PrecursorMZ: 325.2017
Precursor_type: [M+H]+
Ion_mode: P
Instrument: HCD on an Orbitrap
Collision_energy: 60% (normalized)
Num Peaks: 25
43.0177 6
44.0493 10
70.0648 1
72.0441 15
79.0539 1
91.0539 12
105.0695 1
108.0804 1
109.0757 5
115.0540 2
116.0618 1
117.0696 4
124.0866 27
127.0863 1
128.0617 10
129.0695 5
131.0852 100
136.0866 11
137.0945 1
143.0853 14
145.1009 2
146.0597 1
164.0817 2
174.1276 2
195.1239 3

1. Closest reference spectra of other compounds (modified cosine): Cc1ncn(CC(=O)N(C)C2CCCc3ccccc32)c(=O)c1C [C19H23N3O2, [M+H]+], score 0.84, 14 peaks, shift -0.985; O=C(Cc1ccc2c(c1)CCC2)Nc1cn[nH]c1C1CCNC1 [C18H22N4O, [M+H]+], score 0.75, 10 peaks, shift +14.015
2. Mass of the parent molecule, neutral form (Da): 324.1950
3. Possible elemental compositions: C15H29FO6 (-1.2 ppm), C19H24N4O (-1.8 ppm), C14H24F4N4 (+2.2 ppm), C11H26ClFN8 (-2.7 ppm); 12 CHNOPSFCl formulas within 5 ppm
4. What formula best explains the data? C19H24N4O
5. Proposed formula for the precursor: C19H25N4O+
6. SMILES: CN(C(=O)Cn1nnc2c1CCCC2)C1CCCc2ccccc21
